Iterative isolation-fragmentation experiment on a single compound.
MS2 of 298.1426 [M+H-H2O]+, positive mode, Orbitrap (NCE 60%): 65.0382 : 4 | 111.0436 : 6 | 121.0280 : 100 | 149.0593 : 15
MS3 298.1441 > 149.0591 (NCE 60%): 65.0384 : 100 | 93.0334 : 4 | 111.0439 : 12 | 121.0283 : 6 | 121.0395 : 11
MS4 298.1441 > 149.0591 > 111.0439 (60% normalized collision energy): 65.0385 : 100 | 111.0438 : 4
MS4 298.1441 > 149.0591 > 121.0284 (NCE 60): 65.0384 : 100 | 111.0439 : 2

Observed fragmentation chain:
C18H20NO3+ -(C9H11NO)-> C9H9O2+ -(C3H2)-> C6H7O2+
C18H20NO3+ -(C9H11NO)-> C9H9O2+ -(C2H4)-> C7H5O2+
Question: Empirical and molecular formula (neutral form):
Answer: C18H21NO4
Question: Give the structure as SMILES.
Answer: CCOc1ccc(C(=O)NCC(O)(c2ccco2)C2CC2)cc1
